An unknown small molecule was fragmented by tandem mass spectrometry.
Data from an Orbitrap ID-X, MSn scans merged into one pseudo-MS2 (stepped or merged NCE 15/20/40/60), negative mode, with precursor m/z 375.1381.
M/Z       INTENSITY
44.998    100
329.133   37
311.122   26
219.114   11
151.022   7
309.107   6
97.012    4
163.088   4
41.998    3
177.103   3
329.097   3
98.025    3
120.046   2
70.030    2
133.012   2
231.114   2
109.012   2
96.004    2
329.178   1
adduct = [M+HCOO]-
neutral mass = 330.1402
neutral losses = CH2O2 (formic acid from the adduct) to 329.133
formula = C18H22N2O2S
rdbe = 9
smiles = CN(C)c1cccc(C(=O)NCC2(O)CCCc3sccc32)c1
